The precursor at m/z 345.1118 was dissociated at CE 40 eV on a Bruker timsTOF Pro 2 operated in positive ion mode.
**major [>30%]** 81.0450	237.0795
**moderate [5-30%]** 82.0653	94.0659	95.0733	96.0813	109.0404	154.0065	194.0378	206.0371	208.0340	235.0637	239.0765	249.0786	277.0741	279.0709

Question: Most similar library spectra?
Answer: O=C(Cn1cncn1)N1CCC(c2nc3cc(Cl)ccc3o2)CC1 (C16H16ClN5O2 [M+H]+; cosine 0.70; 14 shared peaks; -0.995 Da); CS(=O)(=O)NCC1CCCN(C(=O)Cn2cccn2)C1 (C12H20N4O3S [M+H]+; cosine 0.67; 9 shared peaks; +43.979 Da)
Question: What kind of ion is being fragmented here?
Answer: [M+H]+
Question: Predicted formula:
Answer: C17H17ClN4O2
Question: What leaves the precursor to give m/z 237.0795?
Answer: C5H4N2O
Question: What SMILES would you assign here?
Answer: O=C(Cn1cccn1)N1CCC(c2nc3cc(Cl)ccc3o2)CC1
